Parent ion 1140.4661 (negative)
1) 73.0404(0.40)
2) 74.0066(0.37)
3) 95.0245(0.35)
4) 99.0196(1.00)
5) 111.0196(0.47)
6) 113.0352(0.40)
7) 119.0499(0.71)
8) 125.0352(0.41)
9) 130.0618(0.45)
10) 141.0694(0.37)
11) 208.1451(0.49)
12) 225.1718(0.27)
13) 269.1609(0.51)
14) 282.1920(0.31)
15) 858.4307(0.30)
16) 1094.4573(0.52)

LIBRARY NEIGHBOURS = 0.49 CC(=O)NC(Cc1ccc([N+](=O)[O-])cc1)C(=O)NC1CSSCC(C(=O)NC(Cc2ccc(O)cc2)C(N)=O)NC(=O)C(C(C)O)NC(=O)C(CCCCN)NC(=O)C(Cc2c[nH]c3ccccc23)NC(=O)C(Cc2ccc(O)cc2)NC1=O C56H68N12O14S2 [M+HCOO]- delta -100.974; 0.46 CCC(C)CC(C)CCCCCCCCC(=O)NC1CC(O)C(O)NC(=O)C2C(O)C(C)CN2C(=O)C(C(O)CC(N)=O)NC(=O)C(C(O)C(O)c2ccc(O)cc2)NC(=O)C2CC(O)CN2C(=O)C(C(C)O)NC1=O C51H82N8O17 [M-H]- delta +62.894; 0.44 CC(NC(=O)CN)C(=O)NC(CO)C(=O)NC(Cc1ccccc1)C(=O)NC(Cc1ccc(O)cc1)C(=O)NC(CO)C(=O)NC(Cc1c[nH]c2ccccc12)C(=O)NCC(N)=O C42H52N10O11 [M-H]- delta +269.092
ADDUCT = [M+HCOO]-
NEUTRAL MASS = 1095.4670
FORMULA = C54H69N11O10S2
NEUTRAL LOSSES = CH2O2 (formic acid from the adduct) to 1094.4573
SMILES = CC(C)C1NC(=O)C(CCCCN)NC(=O)C(Cc2c[nH]c3ccccc23)NC(=O)C(Cc2ccc(O)cc2)NC(=O)C(NC(=O)C(N)Cc2ccc3ccccc3c2)CSSCC(C(=O)NC(C(N)=O)C(C)O)NC1=O
NAME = Lanreotide
INSTRUMENT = Orbitrap ID-X
COLLISION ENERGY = stepped or merged NCE 15/20/60
